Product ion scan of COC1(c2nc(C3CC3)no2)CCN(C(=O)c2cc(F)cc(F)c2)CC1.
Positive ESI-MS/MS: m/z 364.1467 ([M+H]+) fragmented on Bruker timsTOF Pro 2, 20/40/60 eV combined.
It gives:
364.1481 53
332.1213 713
254.0996 57
250.0686 70
222.0733 84
141.0159 999
113.0201 298
